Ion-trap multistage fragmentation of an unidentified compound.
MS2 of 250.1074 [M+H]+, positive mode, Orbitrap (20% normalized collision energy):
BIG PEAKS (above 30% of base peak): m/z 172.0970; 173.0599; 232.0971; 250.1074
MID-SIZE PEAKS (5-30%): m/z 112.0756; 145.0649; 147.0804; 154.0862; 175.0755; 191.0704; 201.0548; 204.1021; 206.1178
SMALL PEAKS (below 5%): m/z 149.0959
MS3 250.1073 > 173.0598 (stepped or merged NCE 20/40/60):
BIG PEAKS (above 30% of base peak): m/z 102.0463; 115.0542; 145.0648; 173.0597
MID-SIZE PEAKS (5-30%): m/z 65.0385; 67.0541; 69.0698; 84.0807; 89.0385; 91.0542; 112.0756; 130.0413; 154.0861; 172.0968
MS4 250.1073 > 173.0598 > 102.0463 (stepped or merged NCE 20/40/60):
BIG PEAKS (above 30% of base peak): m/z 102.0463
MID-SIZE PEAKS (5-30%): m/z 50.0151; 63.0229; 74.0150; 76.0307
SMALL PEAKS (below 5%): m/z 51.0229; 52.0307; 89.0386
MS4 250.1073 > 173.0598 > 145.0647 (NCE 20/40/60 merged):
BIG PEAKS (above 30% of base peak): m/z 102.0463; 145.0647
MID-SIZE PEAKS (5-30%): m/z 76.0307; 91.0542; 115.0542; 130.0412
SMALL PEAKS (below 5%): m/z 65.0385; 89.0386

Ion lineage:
C13H16NO4+ -(C2H7NO2)-> C11H9O2+ -(C3H3O2)-> C8H6+
C13H16NO4+ -(C2H7NO2)-> C11H9O2+ -(CO)-> C10H9O+
formula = C13H15NO4
smiles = COc1cccc(C2C(C(=O)O)CC(=O)N2C)c1
